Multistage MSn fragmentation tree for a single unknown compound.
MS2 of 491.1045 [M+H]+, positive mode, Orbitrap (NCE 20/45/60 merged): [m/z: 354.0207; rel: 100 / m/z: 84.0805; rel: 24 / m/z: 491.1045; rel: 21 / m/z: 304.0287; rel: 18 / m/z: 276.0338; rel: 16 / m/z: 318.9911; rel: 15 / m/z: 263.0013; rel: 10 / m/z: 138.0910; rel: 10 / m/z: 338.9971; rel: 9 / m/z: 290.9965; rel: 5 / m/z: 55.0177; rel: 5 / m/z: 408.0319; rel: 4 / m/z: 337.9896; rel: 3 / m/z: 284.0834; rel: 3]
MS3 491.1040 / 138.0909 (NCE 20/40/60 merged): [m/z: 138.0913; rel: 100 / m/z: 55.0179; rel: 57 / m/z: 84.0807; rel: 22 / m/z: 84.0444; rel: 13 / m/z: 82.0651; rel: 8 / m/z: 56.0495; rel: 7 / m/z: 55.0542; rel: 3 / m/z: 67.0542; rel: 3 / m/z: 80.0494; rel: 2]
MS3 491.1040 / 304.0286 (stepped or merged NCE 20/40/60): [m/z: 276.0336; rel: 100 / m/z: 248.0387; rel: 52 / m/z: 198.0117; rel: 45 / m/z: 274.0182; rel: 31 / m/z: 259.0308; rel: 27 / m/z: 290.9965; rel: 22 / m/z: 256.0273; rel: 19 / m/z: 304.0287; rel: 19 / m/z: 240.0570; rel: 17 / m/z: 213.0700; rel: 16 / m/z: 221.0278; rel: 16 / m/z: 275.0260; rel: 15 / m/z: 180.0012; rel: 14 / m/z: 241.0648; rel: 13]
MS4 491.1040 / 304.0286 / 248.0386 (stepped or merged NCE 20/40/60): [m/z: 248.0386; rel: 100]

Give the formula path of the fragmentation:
C23H22Cl2FN4O3+, minus C15H10Cl2FN3O2 gives C8H12NO+
C23H22Cl2FN4O3+, minus C9H14ClNO gives C14H8ClFN3O2+, minus C2O2 gives C12H8ClFN3+
formula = C23H21Cl2FN4O3
smiles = C=CC(=O)N1CCC(Oc2cc3c(Nc4ccc(Cl)c(Cl)c4F)ncnc3cc2OC)CC1
name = Poziotinib
